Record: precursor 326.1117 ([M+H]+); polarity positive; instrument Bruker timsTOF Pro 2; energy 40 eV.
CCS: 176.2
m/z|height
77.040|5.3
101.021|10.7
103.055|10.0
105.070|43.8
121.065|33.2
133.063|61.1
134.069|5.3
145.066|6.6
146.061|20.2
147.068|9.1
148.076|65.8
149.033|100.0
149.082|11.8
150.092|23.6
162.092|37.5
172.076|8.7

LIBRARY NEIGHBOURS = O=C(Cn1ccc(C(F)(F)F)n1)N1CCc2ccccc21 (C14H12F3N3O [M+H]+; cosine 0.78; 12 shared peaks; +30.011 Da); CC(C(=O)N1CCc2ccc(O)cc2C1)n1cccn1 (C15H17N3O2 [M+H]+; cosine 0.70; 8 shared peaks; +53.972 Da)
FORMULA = C15H14F3N3O2
FRAGMENTS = 162.092 C10H12NO+; 149.033 C5H4F3N2+; 133.063 C9H9O+; 121.065 C8H9O+; 105.070 C8H9+
SMILES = O=C(Cn1ccc(C(F)(F)F)n1)N1CCc2ccc(O)cc2C1
